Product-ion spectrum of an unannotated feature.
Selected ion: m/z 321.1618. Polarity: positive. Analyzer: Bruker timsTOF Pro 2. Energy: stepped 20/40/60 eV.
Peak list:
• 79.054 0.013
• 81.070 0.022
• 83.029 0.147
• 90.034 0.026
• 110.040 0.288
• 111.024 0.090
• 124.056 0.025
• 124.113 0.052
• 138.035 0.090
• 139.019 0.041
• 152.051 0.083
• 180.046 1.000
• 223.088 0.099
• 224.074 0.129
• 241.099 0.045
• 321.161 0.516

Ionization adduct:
[M+H]+
Anyone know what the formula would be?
C17H21FN2O3
Translate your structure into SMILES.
CC(=O)Nc1ccc(F)c(C(=O)N2CCOC3CCCCC32)c1
